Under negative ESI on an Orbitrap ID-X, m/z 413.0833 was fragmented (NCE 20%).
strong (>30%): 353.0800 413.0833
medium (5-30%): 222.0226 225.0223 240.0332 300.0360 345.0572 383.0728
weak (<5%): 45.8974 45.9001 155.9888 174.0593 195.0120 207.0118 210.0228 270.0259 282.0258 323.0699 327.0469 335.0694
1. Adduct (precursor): [M-H]-
2. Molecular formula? C17H22N2O6S2
3. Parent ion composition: C17H21N2O6S2-
4. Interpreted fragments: 353.0800 C15H17N2O6S-; 240.0332 C10H10NO4S-; 225.0223 C10H9O4S-
5. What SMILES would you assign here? CC1(C)SCCN(S(=O)(=O)c2ccc(OCC#CCO)cc2)C1C(=O)NO
6. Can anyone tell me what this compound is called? Apratastat
